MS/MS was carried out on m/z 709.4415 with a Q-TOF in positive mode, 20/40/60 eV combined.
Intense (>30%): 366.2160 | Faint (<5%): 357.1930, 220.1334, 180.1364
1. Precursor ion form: [2M+Na]+
2. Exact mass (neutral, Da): 343.2260
3. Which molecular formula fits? C20H29N3O2
4. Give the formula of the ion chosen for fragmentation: C40H58N6NaO4+
5. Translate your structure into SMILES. CC(O)(CNC(=O)NCCc1c[nH]c2ccccc12)C1CCCCC1
6. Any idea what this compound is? 1-(2-cyclohexyl-2-hydroxypropyl)-3-[2-(1H-indol-3-yl)ethyl]urea
